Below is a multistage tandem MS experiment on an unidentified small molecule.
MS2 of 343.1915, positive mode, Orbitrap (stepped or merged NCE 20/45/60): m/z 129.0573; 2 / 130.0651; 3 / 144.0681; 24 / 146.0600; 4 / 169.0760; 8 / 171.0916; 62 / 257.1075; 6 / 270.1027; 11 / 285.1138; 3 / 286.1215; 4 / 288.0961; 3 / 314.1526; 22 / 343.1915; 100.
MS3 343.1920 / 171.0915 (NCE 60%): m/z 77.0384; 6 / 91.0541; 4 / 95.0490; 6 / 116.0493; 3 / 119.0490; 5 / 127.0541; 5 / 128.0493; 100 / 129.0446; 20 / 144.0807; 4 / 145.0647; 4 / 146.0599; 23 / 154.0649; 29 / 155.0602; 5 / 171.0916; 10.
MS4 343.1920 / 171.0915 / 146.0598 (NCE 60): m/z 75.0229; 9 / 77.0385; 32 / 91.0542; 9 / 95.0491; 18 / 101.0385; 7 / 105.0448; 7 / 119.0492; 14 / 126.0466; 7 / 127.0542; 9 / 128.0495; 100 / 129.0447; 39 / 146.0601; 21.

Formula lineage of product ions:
C22H23N4+, minus C11H12N2 gives C11H11N2+
Q: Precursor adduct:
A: [M+H]+
Q: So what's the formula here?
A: C22H22N4
Q: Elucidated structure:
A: CCn1c(=NN=c2ccc3ccccc3n2CC)ccc2ccccc21
